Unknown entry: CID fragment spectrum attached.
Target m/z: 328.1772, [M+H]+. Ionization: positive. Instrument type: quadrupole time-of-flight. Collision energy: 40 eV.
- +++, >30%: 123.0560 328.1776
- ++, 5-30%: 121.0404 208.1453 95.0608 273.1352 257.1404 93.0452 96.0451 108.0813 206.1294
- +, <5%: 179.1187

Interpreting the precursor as [M+H]+ gives M = 328.1772 - 1.0073, i.e. 327.1699 Da.
Got 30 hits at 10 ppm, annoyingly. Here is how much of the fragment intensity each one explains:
C17H21N5O2 +1.2 ppm, 100%
C14H22FN5O3 -2.3 ppm, 89%
C12H22ClN9 +3.8 ppm, 91%
C15H26N3O3P -3.8 ppm, 100%
C16H26ClN3O2 -4.4 ppm, 100%
Fragment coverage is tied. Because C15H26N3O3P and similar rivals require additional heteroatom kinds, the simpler C17H21N5O2 is chosen (+1.2 ppm; RDBE 10).
Fragments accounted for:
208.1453 C11H18N3O+, loss of C6H4N2O
206.1294 C11H16N3O+, loss of C6H6N2O
179.1187 C10H15N2O+, loss of C7H7N3O
123.0560 C6H7N2O+, loss of C11H15N3O
121.0404 C6H5N2O+, loss of C11H17N3O
108.0813 C7H10N+, loss of C10H12N4O2
95.0608 C5H7N2+, loss of C12H15N3O2
93.0452 C5H5N2+, loss of C12H17N3O2
Explained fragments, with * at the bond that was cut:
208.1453 *N1CC2CCCC2(c2nnc(CC)o2)C1
206.1294 *N1CC2CCCC2(c2nnc(CC)o2)C1
123.0560 *C(=O)c1ccnnc1C
121.0404 *C(=O)c1ccnnc1C
ID: CCc1nnc(C23CCCC2CN(C(=O)c2ccnnc2C)C3)o1  FORMULA: C17H21N5O2
